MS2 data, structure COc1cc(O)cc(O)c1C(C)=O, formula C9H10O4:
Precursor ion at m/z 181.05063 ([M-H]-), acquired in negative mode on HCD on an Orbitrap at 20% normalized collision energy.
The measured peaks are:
strong (>30%): 166.02635 181.04985
weak (<5%): 139.03931
